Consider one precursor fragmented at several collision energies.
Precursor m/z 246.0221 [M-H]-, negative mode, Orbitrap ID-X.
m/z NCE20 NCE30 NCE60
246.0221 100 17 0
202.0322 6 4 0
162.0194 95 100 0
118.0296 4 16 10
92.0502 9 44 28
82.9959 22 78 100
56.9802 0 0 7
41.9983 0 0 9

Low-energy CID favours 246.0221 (C12H8NO3S-), whereas high-energy CID favours 82.9959 (C4H3S-).
1. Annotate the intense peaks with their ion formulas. 162.0194 C8H4NO3-; 118.0296 C7H4NO-; 92.0502 C6H6N-; 82.9959 C4H3S-
2. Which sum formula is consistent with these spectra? C12H9NO3S
3. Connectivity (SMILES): O=C(O)c1ccc(NC(=O)c2cccs2)cc1
